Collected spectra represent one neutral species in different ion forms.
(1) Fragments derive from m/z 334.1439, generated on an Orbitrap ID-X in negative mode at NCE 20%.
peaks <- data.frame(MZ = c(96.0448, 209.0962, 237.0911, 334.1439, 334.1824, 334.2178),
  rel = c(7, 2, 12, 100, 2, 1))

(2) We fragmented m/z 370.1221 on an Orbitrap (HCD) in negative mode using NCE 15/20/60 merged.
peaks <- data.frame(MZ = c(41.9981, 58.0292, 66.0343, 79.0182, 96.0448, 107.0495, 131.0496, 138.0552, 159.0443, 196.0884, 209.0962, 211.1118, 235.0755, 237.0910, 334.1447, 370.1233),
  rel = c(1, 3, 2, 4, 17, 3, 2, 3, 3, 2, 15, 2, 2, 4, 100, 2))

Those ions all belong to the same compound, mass 335.1512 from 334.1439 as [M-H]-, 335.1527 from 370.1221 as [M+Cl]-.
Formula: C21H21NO3
Fragments: from the [M+Cl]- precursor, 334.1447 C21H20NO3-, 237.0910 C16H13O2-, 209.0962 C15H13O-, 58.0292 C2H4NO-
Smiles: Cc1ccc(O)c(C(CC(=O)NCc2ccco2)c2ccccc2)c1
Name: N-(furan-2-ylmethyl)-3-(2-hydroxy-5-methylphenyl)-3-phenylpropanamide
